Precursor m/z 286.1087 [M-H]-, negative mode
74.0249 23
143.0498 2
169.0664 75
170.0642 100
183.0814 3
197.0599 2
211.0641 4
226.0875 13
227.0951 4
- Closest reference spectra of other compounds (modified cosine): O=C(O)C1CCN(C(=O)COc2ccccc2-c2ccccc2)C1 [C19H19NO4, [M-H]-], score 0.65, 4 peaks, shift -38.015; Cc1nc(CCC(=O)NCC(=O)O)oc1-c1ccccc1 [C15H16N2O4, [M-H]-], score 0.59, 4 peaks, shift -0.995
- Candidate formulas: C16H17NO4 (+0.8 ppm), C7H16F3N7S (+6.9 ppm), C10H19F2NO6 (-7.2 ppm), C9H22FN3O2S2 (+7.8 ppm); 29 CHNOPSFCl formulas within 10 ppm
- Neutral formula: C16H17NO4
- Major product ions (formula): 226.0875 C14H12NO2-; 169.0664 C12H9O-; 74.0249 C2H4NO2-
- Telltale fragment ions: 74.0249 = glycinate
- Predicted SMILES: COc1ccc2cc(C(C)C(=O)NCC(=O)O)ccc2c1
- Which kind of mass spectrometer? Bruker timsTOF Pro 2
- Collision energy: 40 eV
- Collision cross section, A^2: 181.9
